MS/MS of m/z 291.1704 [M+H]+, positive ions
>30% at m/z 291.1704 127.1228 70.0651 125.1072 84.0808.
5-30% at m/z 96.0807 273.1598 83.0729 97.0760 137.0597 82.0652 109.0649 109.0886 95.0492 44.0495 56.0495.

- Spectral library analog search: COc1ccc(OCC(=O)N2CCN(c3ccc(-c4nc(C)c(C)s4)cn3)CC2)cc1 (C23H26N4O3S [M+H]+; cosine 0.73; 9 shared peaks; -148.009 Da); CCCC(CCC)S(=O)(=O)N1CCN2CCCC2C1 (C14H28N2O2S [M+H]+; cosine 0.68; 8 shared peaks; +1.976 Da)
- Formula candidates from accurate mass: C16H22N2O3 (+0.3 ppm), C14H24F2N2S (+1.0 ppm), C9H22N8OS (-2.1 ppm), C11H23ClN6O (+3.2 ppm), C10H23N6O2P (+3.8 ppm); 7 CHNOPSFCl formulas within 5 ppm
- Provide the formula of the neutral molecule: C16H22N2O3
- Note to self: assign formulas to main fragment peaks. 127.1228 C7H15N2+; 125.1072 C7H13N2+; 96.0807 C6H10N+; 84.0808 C5H10N+; 70.0651 C4H8N+
- Hallmark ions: 70.0651 = pyrrolinium (proline/pyrrolidine immonium)
- Annotated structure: COc1ccc(OCC(=O)N2CCN3CCCC3C2)cc1
- MS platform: Orbitrap ID-X, MSn scans merged into one pseudo-MS2
- Which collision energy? stepped or merged NCE 20/30/40/60
